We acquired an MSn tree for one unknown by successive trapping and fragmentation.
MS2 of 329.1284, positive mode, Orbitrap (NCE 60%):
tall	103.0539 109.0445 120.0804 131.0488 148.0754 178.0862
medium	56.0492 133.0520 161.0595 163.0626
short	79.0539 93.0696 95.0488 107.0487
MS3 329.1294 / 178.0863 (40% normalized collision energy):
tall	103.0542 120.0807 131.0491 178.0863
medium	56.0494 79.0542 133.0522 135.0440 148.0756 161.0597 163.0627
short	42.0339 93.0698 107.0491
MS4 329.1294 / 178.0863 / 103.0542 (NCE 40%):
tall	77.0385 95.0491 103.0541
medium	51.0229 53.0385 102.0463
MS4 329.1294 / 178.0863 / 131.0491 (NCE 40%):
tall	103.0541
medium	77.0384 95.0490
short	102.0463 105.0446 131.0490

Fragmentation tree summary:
C18H18FN2O3+, minus C8H6FNO gives C10H12NO2+, minus C2H5NO2 gives C8H7+
C18H18FN2O3+, minus C8H6FNO gives C10H12NO2+, minus CH5NO gives C9H7O+
1. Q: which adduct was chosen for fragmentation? [M+H-H2O]+
2. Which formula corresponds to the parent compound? C18H19FN2O4
3. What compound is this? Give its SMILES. CC(O)(CNC(=O)NCc1ccc(F)cc1)c1ccc2c(c1)OCO2
